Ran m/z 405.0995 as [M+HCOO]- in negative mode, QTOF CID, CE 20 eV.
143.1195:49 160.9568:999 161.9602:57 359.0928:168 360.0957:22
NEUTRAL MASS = 360.1007
FORMULA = C16H22Cl2N2O3
PRECURSOR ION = C17H23Cl2N2O5-
FRAGMENTS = 359.0928 C16H21Cl2N2O3-; 160.9568 C6H3Cl2O-; 143.1195 C7H15N2O-
SMILES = C(C)(Oc1ccc(Cl)cc1Cl)C(=O)N(C)CC(=O)NC(C)(C)C
